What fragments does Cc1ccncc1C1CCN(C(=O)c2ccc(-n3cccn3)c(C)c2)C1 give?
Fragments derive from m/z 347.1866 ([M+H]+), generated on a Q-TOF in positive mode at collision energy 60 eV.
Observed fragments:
77.0385,0.087 C6H5+;
89.0387,0.308 C7H5+;
103.0544,0.205 C8H7+;
104.0497,0.092 C7H6N+;
116.0502,0.063 C8H6N+;
117.0575,0.139 C8H7N+;
118.0653,0.273 C8H8N+;
120.0811,0.247 C8H10N+;
128.0622,0.117 C10H8+;
130.0656,1.000 C9H8N+;
132.0791,0.156 C9H10N+;
134.0969,0.060 C9H12N+;
142.0532,0.218 C9H6N2+;
144.0814,0.204 C10H10N+;
146.0965,0.059 C10H12N+;
155.0606,0.111 C10H7N2+;
156.0684,0.263 C10H8N2+;
157.0764,0.521 C10H9N2+;
185.0712,0.723 C11H9N2O+
Ion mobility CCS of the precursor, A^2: 176.4
